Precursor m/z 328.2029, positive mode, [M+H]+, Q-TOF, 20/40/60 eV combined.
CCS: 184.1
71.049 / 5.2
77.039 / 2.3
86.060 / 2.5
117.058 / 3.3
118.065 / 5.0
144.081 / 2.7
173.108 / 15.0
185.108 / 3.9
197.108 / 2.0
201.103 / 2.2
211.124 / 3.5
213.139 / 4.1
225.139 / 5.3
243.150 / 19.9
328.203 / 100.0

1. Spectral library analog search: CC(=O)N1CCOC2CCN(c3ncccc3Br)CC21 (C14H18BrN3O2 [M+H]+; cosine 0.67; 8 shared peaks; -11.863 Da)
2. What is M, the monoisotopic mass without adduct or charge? 327.1947
3. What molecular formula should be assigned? C19H25N3O2
4. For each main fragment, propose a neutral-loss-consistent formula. 243.150 C15H19N2O+; 225.139 C15H17N2+; 213.139 C14H17N2+; 211.124 C14H15N2+; 185.108 C12H13N2+; 173.108 C11H13N2+; 71.049 C4H7O+
5. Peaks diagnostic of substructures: 77.039 = phenyl
6. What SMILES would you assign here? Cc1nn(-c2ccccc2)c(C)c1C1OCCC1C(=O)NC(C)C
